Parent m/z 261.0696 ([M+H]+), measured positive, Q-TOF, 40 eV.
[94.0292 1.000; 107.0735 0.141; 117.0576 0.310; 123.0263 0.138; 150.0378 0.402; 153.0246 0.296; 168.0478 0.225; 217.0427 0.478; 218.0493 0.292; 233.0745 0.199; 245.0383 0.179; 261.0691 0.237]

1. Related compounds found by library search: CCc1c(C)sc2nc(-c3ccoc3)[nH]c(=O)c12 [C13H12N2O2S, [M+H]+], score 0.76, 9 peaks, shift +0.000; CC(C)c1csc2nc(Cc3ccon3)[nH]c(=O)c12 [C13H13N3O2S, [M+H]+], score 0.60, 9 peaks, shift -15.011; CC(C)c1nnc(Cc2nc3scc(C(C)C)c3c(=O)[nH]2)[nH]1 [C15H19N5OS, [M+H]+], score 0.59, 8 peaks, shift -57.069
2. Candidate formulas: C13H12N2O2S (+1.4 ppm), C8H15F3N2S2 (-2.1 ppm), C8H7F3N6O (-3.9 ppm); 36 CHNOPSFCl formulas within 10 ppm
3. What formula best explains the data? C13H12N2O2S
4. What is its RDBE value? 9
5. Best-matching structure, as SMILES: CC(C)c1csc2nc(-c3ccoc3)[nH]c(=O)c12
